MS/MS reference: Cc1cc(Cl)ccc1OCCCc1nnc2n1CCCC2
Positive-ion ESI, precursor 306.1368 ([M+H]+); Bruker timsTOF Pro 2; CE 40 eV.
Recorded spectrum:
BIG PEAKS, >30% at m/z 137.0955 [C9H13O+].
MID-SIZE PEAKS, 5-30% at m/z 136.0875 [C7H10N3+]; 164.1191 [C9H14N3+]; 122.0719 [C6H8N3+].
SMALL PEAKS, <5% at m/z 306.1372 [C16H21ClN3O+]; 150.1031 [C8H12N3+].
